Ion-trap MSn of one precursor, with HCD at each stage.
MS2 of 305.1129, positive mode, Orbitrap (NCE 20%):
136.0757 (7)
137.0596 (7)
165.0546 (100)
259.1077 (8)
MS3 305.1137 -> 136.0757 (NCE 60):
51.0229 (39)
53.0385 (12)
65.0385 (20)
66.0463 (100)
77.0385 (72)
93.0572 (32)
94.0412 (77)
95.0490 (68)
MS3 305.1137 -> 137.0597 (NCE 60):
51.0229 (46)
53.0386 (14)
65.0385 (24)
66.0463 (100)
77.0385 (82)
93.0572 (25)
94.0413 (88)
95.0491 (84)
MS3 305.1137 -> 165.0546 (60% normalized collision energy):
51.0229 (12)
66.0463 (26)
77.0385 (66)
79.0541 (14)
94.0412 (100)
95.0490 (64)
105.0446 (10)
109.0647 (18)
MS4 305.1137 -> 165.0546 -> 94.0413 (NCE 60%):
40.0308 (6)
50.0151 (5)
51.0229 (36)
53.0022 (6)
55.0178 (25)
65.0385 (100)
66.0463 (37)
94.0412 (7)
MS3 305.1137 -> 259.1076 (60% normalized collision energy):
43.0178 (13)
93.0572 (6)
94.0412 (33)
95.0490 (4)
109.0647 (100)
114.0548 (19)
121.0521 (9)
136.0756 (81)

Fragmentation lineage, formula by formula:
C15H17N2O5+ -(C7H7NO4)-> C8H10NO+
C15H17N2O5+ -(C7H8N2O3)-> C8H9O2+
C15H17N2O5+ -(C6H8N2O2)-> C9H9O3+ -(C3H3O2)-> C6H6O+
C15H17N2O5+ -(CH2O2)-> C14H15N2O3+
adduct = [M+H]+
formula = C15H16N2O5
smiles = COc1ccc(C(NC(=O)Cc2cc(C)on2)C(=O)O)cc1
